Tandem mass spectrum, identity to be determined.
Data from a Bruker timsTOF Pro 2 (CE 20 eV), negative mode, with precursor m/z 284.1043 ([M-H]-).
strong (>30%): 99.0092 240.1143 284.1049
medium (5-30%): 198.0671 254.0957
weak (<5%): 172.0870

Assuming [M-H]-, what neutral mass results? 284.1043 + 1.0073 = 285.1116 Da.
Of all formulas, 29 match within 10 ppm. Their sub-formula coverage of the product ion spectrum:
C7H17ClFN7O2 -0.2 ppm, 100%
C15H15N3O3 +0.8 ppm, 100%
C9H16N7O2P +4.4 ppm, 100%
C8H12FN9O2 +6.2 ppm, 100%
Tied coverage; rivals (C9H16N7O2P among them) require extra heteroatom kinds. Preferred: C15H15N3O3, +0.8 ppm, RDBE 10.
Identify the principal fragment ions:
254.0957 C14H12N3O2-, loss of formaldehyde (CH2O)
240.1143 C14H14N3O-, loss of carbon dioxide (CO2)
198.0671 C11H8N3O-, loss of C4H6O2
172.0870 C10H10N3-, loss of C5H4O3
99.0092 C4H3O3-, loss of C11H11N3
Likely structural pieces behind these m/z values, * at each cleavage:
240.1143 *C1CC(=O)N(c2cccc(Cn3cccn3)c2)C1
198.0671 *C(=O)N(*)c1cccc(Cn2cccn2)c1
172.0870 *N(*)c1cccc(Cn2cccn2)c1
99.0092 *C(=O)CC(*)C(=O)O
With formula C15H15N3O3, the structure that explains the spectrum is c1ccc(N2CC(C(=O)O)CC2=O)cc1Cn1cccn1.
